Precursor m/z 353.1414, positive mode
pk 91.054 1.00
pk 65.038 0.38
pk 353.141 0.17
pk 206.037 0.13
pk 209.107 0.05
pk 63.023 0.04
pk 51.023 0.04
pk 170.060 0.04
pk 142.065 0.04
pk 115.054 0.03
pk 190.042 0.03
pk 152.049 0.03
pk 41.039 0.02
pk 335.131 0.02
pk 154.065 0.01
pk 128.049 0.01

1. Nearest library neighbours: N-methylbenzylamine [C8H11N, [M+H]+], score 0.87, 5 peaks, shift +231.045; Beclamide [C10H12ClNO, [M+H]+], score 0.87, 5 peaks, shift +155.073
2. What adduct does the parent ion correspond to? [M+H]+
3. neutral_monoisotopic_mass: 352.1342
4. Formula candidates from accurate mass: C21H21ClN2O (-0.3 ppm), C14H18ClFN8 (+4.0 ppm), C22H16N4O (+4.9 ppm); 41 CHNOPSFCl formulas within 5 ppm
5. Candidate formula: C21H21ClN2O
6. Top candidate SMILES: C1CN(Cc2ccccc2)CCC1(O)c1cc2ccccc2nc1Cl
7. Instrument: Orbitrap ID-X, MSn scans merged into one pseudo-MS2
8. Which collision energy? stepped or merged NCE 20/40/45/60
